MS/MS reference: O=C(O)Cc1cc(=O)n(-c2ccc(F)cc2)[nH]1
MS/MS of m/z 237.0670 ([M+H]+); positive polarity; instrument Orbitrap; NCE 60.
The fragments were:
major:
67.018,68.013,109.045,125.051,136.056,191.061
moderate:
122.040,123.035,124.056,146.040,150.035,151.043
